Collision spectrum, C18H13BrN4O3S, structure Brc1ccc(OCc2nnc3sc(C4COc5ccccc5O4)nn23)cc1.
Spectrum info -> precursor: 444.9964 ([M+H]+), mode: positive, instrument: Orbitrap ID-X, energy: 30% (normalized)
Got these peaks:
big peaks	274.0518 273.0439 [C12H9N4O2S+] 83.9899
mid-size peaks	444.9954 [C18H14BrN4O3S+] 135.0437 [C8H7O2+] 166.0306 [C6H6N4S+] 336.9747 [C12H10BrN4OS+]
small peaks	215.0271 176.9903 136.0753
